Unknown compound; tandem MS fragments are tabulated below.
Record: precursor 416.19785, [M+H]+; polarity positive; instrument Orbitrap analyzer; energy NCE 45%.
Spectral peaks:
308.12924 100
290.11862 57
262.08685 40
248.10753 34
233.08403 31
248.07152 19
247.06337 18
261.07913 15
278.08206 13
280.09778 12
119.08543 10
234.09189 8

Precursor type [M+H]+; M(neutral) = 416.19785 - 1.0073 = 415.1906 Da.
We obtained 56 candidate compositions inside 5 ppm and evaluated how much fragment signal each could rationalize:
C18H25N9OS +0.7 ppm, 100%
C16H27FN7O3P +2.1 ppm, 93%
C25H25N3O3 +2.4 ppm, 100%
C16H30N7O2PS -3.3 ppm, 92%
C15H23F2N9O3 +3.3 ppm, 91%
Parsimony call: C25H25N3O3 (+2.4 ppm, RDBE 15) beats C18H25N9OS, which covers the fragments equally but needs more heteroatom kinds.
The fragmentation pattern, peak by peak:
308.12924 C19H18NO3+, loss of C6H8N2
290.11862 C19H16NO2+, loss of C6H10N2O
280.09778 C17H14NO3+, loss of C8H12N2
278.08206 C17H12NO3+, loss of C8H14N2
262.08685 C17H12NO2+, loss of C8H14N2O
261.07913 C17H11NO2+, loss of C8H15N2O
248.10753 C17H14NO+, loss of C8H12N2O2
248.07152 C16H10NO2+, loss of C9H16N2O
233.08403 C16H11NO+, loss of C9H15N2O2
Suggested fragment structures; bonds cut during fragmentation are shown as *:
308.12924 *C(c1ccc(OC)c(OCC)c1)c1ccc2cccnc2c1O
290.11862 *c1c(C(*)c2ccc(OC)c(OCC)c2)ccc2cccnc12
280.09778 *Oc1cc(C(*)c2ccc3cccnc3c2O)ccc1OC
278.08206 *Oc1cc(C(*)c2ccc3cccnc3c2O)ccc1OC
Identified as CCOc1cc(C(Nc2cc(C)ccn2)c2ccc3cccnc3c2O)ccc1OC (molecular formula C25H25N3O3).
